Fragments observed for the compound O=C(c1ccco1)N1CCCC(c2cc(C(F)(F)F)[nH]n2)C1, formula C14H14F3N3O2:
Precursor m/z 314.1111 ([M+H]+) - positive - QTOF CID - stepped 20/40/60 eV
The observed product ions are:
95.013 1000 (C5H3O2+), 149.033 51 (C5H4F3N2+), 181.058 28 (C9H7F2N2+), 183.073 70 (C9H9F2N2+), 201.064 54 (C9H8F3N2+), 203.080 83 (C9H10F3N2+), 229.058 70 (C10H8F3N2O+), 246.085 417 (C10H11F3N3O+), 314.112 683 (C14H15F3N3O2+)
Ion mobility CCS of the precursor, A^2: 163.8
